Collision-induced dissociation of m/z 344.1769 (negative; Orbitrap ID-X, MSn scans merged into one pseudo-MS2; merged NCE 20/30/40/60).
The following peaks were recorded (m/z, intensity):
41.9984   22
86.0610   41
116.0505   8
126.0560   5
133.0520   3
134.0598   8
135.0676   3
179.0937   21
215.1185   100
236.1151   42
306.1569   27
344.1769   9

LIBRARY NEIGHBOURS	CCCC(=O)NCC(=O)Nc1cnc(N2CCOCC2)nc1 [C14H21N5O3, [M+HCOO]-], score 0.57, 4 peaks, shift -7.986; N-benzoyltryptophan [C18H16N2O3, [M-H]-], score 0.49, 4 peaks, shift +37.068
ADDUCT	[M-H]-
FORMULA	C22H23N3O
SMILES	CCCC(=O)N(Cc1cccc2[nH]ccc12)Cc1cccc2[nH]ccc12
